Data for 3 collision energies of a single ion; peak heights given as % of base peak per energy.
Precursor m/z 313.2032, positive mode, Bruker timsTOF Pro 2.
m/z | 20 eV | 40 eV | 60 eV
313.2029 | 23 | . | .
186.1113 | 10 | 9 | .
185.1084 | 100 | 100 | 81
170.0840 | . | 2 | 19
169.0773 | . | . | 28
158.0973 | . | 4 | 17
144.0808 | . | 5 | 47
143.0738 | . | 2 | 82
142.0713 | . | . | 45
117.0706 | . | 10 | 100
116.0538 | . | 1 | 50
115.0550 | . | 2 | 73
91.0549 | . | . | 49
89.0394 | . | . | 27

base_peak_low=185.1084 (C12H13N2+); base_peak_high=117.0706 (C9H9+)
adduct: [M+H]+
formula: C18H24N4O
smiles: Cc1cc(C)n(-c2ccc(CN3CCC(CC(N)=O)C3)cc2)n1
